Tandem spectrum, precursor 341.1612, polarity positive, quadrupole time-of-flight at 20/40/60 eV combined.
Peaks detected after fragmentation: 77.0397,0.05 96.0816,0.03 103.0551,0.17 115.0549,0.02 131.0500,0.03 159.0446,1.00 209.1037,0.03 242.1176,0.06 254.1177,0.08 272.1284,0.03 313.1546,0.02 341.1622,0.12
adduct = [M+H]+
formula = C18H20N4O3
smiles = Cc1c(C(=O)N2CCCC(O)(Cn3ccnn3)C2)oc2ccccc12
name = 1-(3-methyl-1-benzofuran-2-carbonyl)-3-[(1H-1,2,3-triazol-1-yl)methyl]piperidin-3-ol
